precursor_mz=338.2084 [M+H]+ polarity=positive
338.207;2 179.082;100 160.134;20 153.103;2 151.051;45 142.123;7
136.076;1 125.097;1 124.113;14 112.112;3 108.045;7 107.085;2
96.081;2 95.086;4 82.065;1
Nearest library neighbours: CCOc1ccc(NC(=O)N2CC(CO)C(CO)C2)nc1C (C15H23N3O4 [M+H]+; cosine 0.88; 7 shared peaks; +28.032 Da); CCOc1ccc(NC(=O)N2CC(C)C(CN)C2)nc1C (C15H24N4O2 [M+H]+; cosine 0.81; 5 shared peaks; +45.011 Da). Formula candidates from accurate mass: C17H27N3O4 (+2.9 ppm), C17H27F4NO (-5.2 ppm), C12H28ClN7O2 (+5.4 ppm), C18H28FN3S (+6.9 ppm), C22H27NO2 (-9.1 ppm); 25 CHNOPSFCl formulas within 10 ppm. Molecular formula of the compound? C17H27N3O4. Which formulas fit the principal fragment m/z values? 179.082 C9H11N2O2+; 160.134 C8H18NO2+; 151.051 C7H7N2O2+. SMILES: CCOc1ccc(NC(=O)N2CC(C)(CO)C(C)(CO)C2)nc1C. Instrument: Bruker timsTOF Pro 2. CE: 40 eV. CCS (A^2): 188.1.
